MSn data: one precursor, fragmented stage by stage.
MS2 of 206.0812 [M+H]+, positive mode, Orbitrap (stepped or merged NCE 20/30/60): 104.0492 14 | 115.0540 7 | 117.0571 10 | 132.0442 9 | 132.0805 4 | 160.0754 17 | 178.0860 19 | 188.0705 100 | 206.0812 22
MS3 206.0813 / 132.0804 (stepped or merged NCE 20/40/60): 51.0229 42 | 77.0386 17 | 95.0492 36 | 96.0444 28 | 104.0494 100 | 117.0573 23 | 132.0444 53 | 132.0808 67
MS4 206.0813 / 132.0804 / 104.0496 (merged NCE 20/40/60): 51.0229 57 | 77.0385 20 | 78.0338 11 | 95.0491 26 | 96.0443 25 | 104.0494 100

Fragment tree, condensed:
C11H12NO3+, minus C2H2O3 gives C9H10N+, minus C2H4 gives C7H6N+
FORMULA: C11H11NO3
SMILES: O=C(O)c1cccc(N2CCCC2=O)c1
